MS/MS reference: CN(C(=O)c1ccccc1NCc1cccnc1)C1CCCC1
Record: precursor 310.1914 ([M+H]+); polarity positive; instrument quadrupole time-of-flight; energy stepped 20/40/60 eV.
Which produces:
**low abundance (up to 5%)** 77.039 [C6H5+] / 182.084 [C12H10N2+] / 181.076 [C12H9N2+] / 106.029
**less abundant (5 to 30%)** 92.050 [C6H6N+] / 132.045 [C8H6NO+] / 310.192 [C19H24N3O+] / 166.066 [C12H8N+] / 183.089 / 100.113 [C6H14N+]
**abundant (over 30%)** 211.087 [C13H11N2O+]
